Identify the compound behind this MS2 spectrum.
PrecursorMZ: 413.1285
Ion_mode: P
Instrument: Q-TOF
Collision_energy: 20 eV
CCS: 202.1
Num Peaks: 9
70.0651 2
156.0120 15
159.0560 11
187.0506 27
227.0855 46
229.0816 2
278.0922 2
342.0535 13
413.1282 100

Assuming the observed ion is [M+H]+, M is 413.1285 - 1.0073 = 412.1212 Da.
formula_candidates=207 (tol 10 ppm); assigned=C20H20N4O4S; error=+1.7 ppm; rdbe=13
Assign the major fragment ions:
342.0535 C16H12N3O4S+, loss of pyrrolidine (C4H9N)
187.0506 C10H7N2O2+, loss of C10H14N2O2S
159.0560 C9H7N2O+, loss of C11H14N2O3S
156.0120 C6H6NO2S+, loss of C14H15N3O2
Substructures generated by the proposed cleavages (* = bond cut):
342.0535 *S(=O)(=O)c1ccc(NC(=O)Cc2n[nH]c(=O)c3ccccc23)cc1
187.0506 *C(=O)Cc1n[nH]c(=O)c2ccccc12
159.0560 *Cc1n[nH]c(=O)c2ccccc12
156.0120 *Nc1ccc(S(*)(=O)=O)cc1
Formula C20H20N4O4S - structure c1ccc2c(=O)[nH]nc(CC(=O)Nc3ccc(S(=O)(=O)N4CCCC4)cc3)c2c1.
